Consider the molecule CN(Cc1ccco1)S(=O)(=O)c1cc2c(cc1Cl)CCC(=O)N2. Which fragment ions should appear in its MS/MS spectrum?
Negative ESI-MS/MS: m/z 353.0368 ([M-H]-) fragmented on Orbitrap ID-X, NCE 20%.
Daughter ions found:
	[353.037, 100]
	[257.093, 8]
	[179.014, 2]
	[180.022, 2]
